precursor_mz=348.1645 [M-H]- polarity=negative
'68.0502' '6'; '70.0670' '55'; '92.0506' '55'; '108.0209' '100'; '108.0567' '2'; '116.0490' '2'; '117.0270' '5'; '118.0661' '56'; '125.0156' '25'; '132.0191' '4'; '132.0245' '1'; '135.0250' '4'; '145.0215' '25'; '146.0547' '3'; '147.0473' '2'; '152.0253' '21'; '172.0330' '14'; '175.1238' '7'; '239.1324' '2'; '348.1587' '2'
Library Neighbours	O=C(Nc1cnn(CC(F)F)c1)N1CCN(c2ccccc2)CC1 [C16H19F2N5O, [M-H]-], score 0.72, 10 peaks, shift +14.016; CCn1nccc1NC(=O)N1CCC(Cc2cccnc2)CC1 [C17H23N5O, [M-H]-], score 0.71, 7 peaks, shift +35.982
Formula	C17H21F2N5O
Groups	aniline nitrogen, urea, benzene ring, pyrazole
Smiles	O=C(Nc1cnn(CC(F)F)c1)N1CCCN(c2ccccc2)CC1
Name	N-[1-(2,2-difluoroethyl)-1H-pyrazol-4-yl]-4-phenyl-1,4-diazepane-1-carboxamide
Instrument	Bruker timsTOF Pro 2
Collision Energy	40 eV
Ccs	186.8
